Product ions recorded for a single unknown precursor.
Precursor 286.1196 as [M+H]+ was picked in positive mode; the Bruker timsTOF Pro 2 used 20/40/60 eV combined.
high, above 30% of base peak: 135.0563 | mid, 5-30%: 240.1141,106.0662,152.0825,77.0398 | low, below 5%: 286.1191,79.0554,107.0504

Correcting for [M+H]+, the parent compound comes out at 286.1196 - 1.0073 = 285.1123 Da.
Accurate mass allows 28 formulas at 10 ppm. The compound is C15H15N3O3 (+3.4 ppm, 10 rings plus double bonds).
Annotated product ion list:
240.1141 C14H14N3O+, loss of formic acid (or H2O + CO) (CH2O2)
152.0825 C7H10N3O+, loss of C8H6O2
135.0563 C7H7N2O+, loss of C8H9NO2
106.0662 C7H8N+, loss of C8H8N2O3
77.0398 C6H5+, loss of C9H11N3O3; phenyl
It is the C15H15N3O3 compound drawn as O=C(NC(C(=O)O)c1ccccc1)c1n[nH]c2c1CCC2.
